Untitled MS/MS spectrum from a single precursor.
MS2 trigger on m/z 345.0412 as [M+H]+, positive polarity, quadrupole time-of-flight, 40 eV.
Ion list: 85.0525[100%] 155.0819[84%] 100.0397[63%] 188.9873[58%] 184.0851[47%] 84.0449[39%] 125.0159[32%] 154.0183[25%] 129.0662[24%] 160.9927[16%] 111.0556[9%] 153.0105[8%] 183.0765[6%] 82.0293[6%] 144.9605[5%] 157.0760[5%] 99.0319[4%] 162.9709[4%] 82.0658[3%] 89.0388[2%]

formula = C14H14Cl2N2O4
smiles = CC(Oc1ccc(Cl)cc1Cl)C(=O)N1CC2(CNC(=O)O2)C1
